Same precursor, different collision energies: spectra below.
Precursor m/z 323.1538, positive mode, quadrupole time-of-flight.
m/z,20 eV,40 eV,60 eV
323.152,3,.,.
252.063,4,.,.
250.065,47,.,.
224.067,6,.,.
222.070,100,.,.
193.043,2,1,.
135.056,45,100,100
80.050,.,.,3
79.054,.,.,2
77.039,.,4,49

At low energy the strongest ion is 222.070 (C10H12N3OS+), but at high energy 135.056 (C7H7N2O+) outgrows it.
1. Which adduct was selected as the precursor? [M+H]+
2. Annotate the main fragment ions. 250.065 C11H12N3O2S+; 222.070 C10H12N3OS+; 135.056 C7H7N2O+
3. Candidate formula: C15H22N4O2S
4. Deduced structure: CC(C)(C)NC(=O)C1CSCN1C(=O)c1cc(C2CC2)[nH]n1
